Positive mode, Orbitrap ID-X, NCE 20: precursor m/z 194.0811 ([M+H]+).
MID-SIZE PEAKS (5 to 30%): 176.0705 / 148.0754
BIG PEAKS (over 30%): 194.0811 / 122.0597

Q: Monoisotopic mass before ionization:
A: 193.0739
Q: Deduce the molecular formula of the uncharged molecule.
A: C10H11NO3
Q: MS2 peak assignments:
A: 176.0705 C10H10NO2+; 148.0754 C9H10NO+; 122.0597 C7H8NO+
Q: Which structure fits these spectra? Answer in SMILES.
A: O=C(O)C1CC(O)(c2cccnc2)C1
